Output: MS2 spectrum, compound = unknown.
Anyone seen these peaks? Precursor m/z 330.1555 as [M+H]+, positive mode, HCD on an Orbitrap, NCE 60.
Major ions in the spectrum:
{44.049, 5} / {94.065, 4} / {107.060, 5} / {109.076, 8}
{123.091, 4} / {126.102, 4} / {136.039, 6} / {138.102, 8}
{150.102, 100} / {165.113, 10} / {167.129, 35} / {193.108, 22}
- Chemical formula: C16H19N5O3
- SMILES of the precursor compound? Cc1cc(CNC(=O)Nc2ccc3c(c2)OCO3)nc(N(C)C)n1
